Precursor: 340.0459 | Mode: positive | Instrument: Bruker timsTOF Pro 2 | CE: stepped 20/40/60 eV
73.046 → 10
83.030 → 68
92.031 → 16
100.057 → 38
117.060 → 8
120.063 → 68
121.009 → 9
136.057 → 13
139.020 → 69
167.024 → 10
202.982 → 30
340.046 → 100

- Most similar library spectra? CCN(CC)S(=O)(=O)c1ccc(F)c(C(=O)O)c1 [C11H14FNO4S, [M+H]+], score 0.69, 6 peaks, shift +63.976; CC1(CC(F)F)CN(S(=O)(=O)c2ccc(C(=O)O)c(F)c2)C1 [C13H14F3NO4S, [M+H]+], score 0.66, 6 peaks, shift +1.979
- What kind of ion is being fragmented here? [M+H]+
- Monoisotopic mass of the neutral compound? 339.0388
- Provide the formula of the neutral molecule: C12H12F3NO5S
- Which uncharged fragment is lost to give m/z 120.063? C7H5FO5S
- Proposed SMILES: O=C(O)c1ccc(S(=O)(=O)N2CCC(O)C(F)(F)C2)cc1F
